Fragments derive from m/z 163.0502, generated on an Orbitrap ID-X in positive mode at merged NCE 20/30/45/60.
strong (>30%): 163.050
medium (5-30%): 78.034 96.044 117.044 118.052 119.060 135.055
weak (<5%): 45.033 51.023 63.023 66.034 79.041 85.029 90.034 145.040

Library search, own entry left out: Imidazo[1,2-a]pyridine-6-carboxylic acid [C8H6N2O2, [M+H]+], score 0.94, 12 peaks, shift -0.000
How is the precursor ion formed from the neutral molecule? [M+H]+
Which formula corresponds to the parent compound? C8H6N2O2
Structure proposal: OC(=O)c1ccn2ccnc2c1
